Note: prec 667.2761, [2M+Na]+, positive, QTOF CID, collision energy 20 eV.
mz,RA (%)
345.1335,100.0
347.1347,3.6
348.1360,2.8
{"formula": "C18H18N4O2"}
